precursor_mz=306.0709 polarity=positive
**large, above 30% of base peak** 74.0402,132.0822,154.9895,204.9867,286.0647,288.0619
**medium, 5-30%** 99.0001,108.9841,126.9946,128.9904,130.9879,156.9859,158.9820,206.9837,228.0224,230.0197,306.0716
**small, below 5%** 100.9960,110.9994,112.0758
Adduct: [M+H]+
Candidate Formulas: C13H14ClF2NO3 (+2.0 ppm), C17H11N3OS (+4.4 ppm), C12H11F4N3S (+8.7 ppm); 58 CHNOPSFCl formulas within 10 ppm
Formula: C13H14ClF2NO3
Fragments: 286.0647 C13H14ClFNO3+; 228.0224 C10H8ClFNO2+; 204.9867 C8H4ClF2O2+; 154.9895 C7H4ClO2+; 128.9904 C6H3ClF+; 126.9946 C6H4ClO+; 108.9841 C6H2Cl+; 99.0001 C5H4Cl+
Smiles: CC1COCCN1C(=O)c1cc(Cl)ccc1OC(F)F
Instrument: Bruker timsTOF Pro 2
Collision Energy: stepped 20/40/60 eV
Ccs: 160.0
